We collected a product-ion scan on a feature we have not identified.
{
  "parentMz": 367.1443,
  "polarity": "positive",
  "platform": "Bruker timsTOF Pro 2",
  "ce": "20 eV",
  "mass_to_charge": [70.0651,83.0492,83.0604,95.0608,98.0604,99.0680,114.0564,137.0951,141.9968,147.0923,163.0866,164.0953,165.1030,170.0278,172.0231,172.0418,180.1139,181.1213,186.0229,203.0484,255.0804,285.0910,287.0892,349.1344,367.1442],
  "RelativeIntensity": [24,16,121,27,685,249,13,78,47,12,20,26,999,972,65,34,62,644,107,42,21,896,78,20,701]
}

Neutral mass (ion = [M+H]+): 367.1443 - 1.0073 = 366.1370 Da.
Formula: C16H22N4O4S, +2.3 ppm, RDBE 8 (one of 93 candidates at 10 ppm).
Sub-formulas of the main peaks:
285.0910 C12H17N2O4S+, loss of C4H6N2
170.0278 C7H8NO2S+, loss of C9H15N3O2
165.1030 C9H13N2O+, loss of C7H10N2O3S
98.0604 C5H8NO+, loss of C11H15N3O3S
83.0604 C4H7N2+, loss of C12H16N2O4S
Substructures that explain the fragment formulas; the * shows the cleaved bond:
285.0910 *C1OCCCC1NS(=O)(=O)c1ccc(OCC)nc1
165.1030 *C1CCCOC1c1cnn(C)c1
98.0604 *NC1CCCOC1*
83.0604 *c1cnn(C)c1
Best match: CCOc1ccc(S(=O)(=O)NC2CCCOC2c2cnn(C)c2)cn1 [C16H22N4O4S]
